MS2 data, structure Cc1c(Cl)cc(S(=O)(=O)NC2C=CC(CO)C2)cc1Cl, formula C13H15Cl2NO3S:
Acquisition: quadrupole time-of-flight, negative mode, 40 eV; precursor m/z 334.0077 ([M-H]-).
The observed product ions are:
158.977; 2.9 (C7H5Cl2-) | 173.988; 25.1 | 222.940; 5.4 (C7H5Cl2O2S-) | 237.951; 100.0 (C7H6Cl2NO2S-)
